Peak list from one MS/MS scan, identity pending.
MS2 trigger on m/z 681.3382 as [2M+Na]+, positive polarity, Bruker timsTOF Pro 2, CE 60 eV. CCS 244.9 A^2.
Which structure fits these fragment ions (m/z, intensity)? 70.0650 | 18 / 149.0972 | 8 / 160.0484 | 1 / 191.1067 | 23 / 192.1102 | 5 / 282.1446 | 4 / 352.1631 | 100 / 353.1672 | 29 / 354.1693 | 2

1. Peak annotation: 352.1631 C18H23N3NaO3+; 191.1067 C12H15O2+; 149.0972 C10H13O+; 70.0650 C4H8N+
2. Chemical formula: C18H23N3O3
3. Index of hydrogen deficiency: 9
4. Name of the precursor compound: 1-[2-(1,2,4-oxadiazol-3-yl)pyrrolidin-1-yl]-3-(2,3,5-trimethylphenoxy)propan-1-one
5. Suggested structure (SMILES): Cc1cc(C)c(C)c(OCCC(=O)N2CCCC2c2ncon2)c1
